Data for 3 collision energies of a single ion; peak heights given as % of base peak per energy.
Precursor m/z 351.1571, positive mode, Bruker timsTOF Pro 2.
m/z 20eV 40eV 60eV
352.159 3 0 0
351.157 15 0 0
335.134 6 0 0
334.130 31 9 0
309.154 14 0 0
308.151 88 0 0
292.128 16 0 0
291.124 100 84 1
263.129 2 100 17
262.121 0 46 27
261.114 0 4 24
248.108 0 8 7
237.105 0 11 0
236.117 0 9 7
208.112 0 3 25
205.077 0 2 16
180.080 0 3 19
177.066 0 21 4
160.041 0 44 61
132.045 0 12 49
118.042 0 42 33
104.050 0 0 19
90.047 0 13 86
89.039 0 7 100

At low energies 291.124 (C17H15N4O+) dominates the spectrum; 89.039 (C7H5+) does so at high energies.
1. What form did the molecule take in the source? [M+H]+
2. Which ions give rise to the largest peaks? 334.130 C18H16N5O2+; 308.151 C17H18N5O+; 291.124 C17H15N4O+; 263.129 C16H15N4+; 261.114 C16H13N4+; 237.105 C15H13N2O+; 205.077 C14H9N2+; 180.080 C13H10N+
3. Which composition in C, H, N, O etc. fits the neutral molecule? C18H18N6O2
4. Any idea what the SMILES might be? c1(-c2n[nH]c(C)n2)cccc(NC(=O)c2ccc(CNC(N)=O)cc2)c1
